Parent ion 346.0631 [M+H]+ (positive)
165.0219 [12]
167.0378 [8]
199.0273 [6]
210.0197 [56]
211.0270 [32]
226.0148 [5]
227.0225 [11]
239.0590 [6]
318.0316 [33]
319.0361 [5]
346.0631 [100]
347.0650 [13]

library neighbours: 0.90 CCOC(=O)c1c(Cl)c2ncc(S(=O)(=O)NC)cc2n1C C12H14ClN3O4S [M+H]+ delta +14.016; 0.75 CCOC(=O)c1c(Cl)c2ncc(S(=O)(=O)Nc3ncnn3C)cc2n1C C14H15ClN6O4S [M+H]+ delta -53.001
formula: C13H16ClN3O4S
smiles: CCOC(=O)c1c(Cl)c2ncc(S(=O)(=O)N(C)C)cc2n1C
name: ethyl 3-chloro-6-(dimethylsulfamoyl)-1-methyl-1H-pyrrolo[3,2-b]pyridine-2-carboxylate
instrument: Bruker timsTOF Pro 2
collision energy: 20/40/60 eV combined
ccs: 177.7
